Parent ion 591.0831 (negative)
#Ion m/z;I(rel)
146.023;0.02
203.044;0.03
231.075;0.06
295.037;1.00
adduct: [2M-H]-
formula: C10H11F3N2O3S
instrument: Bruker timsTOF Pro 2
collision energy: 20/40/60 eV combined
ccs: 216.0
